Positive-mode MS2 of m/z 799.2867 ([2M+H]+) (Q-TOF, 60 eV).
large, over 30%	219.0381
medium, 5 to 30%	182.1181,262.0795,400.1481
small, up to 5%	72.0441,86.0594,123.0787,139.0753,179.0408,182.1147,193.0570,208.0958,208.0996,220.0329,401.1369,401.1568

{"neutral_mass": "399.1406", "formula": "C18H20F3N3O4", "smiles": "CCc1ccc(C2COCCN2C(=O)Nc2cnc(C(F)(F)F)cc2OC)o1"}
